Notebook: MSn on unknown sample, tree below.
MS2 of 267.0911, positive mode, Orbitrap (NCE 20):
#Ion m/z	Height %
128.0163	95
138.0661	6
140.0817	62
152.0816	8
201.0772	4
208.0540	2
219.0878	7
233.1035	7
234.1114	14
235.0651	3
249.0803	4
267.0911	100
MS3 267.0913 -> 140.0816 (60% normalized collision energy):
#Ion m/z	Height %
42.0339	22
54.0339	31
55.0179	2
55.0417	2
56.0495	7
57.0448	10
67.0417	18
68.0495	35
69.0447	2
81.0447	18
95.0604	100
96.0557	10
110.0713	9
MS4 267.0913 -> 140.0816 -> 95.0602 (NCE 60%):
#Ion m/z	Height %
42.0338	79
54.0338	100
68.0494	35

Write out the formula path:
C11H15N4O2S+ -(C5H5NOS)-> C6H10N3O+ -(CH3NO)-> C5H7N2+
Question: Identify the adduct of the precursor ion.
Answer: [M+H]+
Question: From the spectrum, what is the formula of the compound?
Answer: C11H14N4O2S
Question: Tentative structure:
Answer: COc1cc(CN(C)c2nccc(CO)n2)sn1
